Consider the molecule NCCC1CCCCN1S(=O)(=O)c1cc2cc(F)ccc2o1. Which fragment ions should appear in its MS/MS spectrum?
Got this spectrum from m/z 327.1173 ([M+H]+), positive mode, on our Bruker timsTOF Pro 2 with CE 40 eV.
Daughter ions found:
# Mass, Int., label
282.0596, 71, C13H13FNO3S+
218.0982, 24, 
200.9848, 6, 
198.9864, 83, C8H4FO3S+
190.0663, 5, 
151.0197, 100, 
150.0361, 5, 
148.0437, 7, C5H10NO2S+
135.0241, 19, C8H4FO+
111.1038, 12, C7H13N+
110.0966, 19, C7H12N+
107.0295, 21, C7H4F+
95.0856, 10, C7H11+
84.0801, 8, C5H10N+
83.0728, 12, C5H9N+
67.0542, 5, C5H7+
Ion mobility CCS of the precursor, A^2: 176.9
